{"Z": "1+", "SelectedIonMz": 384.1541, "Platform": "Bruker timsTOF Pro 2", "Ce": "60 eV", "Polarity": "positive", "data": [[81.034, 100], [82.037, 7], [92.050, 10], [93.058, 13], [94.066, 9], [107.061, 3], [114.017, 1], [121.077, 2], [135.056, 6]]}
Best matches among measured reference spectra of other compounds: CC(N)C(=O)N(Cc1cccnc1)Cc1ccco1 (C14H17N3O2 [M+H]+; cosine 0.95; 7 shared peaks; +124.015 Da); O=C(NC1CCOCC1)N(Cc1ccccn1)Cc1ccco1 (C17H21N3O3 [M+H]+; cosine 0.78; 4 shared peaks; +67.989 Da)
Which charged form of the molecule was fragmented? [M+H]+
What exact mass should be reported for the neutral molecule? 383.1457
Possible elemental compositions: C18H20F3N3O3 (+3.0 ppm), C21H25N3S2 (-5.7 ppm), C11H25F3N3O6P (+9.2 ppm); 100 CHNOPSFCl formulas within 10 ppm
Formula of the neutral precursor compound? C18H20F3N3O3
Assigned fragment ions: 135.056 C7H7N2O+, 94.066 C6H8N+, 93.058 C6H7N+, 92.050 C6H6N+, 81.034 C5H5O+
Notes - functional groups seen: amide, pyridine, furan, trifluoromethyl
In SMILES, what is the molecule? CC(C)C(NC(=O)C(F)(F)F)C(=O)N(Cc1cccnc1)Cc1ccco1
